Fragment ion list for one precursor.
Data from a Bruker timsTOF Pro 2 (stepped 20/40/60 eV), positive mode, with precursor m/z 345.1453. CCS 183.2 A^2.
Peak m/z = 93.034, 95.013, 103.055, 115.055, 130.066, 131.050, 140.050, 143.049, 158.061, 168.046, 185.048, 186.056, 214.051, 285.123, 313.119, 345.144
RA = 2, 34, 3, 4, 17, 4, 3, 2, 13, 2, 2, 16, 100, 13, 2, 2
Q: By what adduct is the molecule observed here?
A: [M+H]+
Q: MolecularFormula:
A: C18H20N2O5
Q: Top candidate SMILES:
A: CCC(C)(NC(=O)c1cccc(NC(=O)c2ccco2)c1)C(=O)OC
